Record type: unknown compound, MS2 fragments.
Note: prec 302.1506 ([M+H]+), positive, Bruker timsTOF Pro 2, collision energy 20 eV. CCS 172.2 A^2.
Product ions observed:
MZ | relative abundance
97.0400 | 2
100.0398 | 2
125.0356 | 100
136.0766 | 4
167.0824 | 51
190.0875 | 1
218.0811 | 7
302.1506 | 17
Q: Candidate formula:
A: C16H19N3O3
Q: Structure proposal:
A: CC(C)c1noc(CCC(=O)N2CCOc3ccccc32)n1
